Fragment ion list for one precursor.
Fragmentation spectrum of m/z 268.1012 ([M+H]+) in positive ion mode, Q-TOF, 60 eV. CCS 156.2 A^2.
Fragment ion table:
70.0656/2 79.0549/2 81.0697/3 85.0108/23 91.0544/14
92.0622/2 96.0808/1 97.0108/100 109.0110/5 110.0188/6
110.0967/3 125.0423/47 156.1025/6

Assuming [M+H]+, subtracting the adduct gives 268.1012 - 1.0073 = 267.0939 Da for the neutral.
Mass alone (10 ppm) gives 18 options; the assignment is C13H17NO3S, error +3.8 ppm, RDBE 6.
Assign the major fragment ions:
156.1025 C8H14NO2+, loss of C5H4OS
125.0423 C7H9S+, loss of C6H9NO3
110.0188 C6H6S+, loss of C7H12NO3
109.0110 C6H5S+, loss of C7H13NO3
85.0108 C4H5S+, loss of C9H13NO3
Annotated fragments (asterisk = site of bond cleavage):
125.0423 *C(C)(C)c1cccs1
85.0108 *c1cccs1
Structure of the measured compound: 1-[2-methyl-2-(thiophen-2-yl)propanoyl]pyrrolidine-3-carboxylic acid, C13H17NO3S, CC(C)(C(=O)N1CCC(C(=O)O)C1)c1cccs1.
